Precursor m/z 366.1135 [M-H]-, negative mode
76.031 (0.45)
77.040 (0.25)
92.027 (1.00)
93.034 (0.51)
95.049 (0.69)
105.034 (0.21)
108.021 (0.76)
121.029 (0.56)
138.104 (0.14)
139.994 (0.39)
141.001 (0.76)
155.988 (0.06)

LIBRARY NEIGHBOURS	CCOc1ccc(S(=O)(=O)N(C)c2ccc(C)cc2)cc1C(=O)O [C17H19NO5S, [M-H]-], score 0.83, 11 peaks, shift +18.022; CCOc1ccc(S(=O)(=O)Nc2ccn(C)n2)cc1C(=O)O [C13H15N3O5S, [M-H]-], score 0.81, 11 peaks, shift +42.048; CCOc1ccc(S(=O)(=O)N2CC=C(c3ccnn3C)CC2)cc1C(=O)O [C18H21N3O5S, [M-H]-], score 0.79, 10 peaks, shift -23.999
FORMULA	C16H21N3O5S
PRECURSOR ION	C16H20N3O5S-
GROUPS	carboxylic acid; sulfonamide; benzene ring; pyrazole
SMILES	CCOc1ccc(S(=O)(=O)Nc2cc(C)n(C(C)C)n2)cc1C(=O)O
INSTRUMENT	Bruker timsTOF Pro 2
COLLISION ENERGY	60 eV
CCS	178.5
